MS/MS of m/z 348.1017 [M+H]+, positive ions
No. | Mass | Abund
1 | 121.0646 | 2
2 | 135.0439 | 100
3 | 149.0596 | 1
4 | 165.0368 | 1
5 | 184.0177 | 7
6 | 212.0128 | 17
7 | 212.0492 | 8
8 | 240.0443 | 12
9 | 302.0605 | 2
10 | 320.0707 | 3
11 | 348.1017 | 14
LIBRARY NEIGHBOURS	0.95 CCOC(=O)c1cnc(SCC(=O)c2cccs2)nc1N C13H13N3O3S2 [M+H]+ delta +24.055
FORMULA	C16H17N3O4S
FRAGMENTS	240.0443 C9H10N3O3S+; 184.0177 C6H6N3O2S+; 135.0439 C8H7O2+
RDBE	10
SMILES	CCOC(=O)c1cnc(SCC(=O)c2ccc(OC)cc2)nc1N
NAME	ethyl 4-amino-2-({2-[4-(methyloxy)phenyl]-2-oxoethyl}sulfanyl)pyrimidine-5-carboxylate
INSTRUMENT	Orbitrap ID-X
COLLISION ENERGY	NCE 30
